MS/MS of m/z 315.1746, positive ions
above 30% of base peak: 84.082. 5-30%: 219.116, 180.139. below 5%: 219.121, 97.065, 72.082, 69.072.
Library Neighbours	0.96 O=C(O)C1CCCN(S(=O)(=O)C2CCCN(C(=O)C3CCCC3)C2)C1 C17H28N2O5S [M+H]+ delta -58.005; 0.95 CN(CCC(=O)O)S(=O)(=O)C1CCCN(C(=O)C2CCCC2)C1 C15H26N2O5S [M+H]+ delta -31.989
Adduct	[M+H]+
Formula	C15H26N2O3S
Diagnostic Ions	84.082 = tetrahydropyridinium (piperidine type)
Smiles	O=C(C1CCCC1)N1CCCC(S(=O)(=O)N2CCCC2)C1
Name	1-cyclopentanecarbonyl-3-(pyrrolidine-1-sulfonyl)piperidine
Instrument	Bruker timsTOF Pro 2
Collision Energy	40 eV
Ccs	255.2
